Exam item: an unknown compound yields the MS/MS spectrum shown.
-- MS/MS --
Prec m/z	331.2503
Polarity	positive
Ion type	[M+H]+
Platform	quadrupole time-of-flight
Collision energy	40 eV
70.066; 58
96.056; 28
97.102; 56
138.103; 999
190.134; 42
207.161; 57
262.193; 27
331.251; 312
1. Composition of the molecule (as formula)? C19H30N4O
2. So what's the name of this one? 1-cycloheptanecarbonyl-2-{5H,6H,7H,8H,9H-[1,2,4]triazolo[4,3-a]azepin-3-yl}pyrrolidine
3. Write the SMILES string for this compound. O=C(C1CCCCCC1)N1CCCC1c1nnc2n1CCCCC2
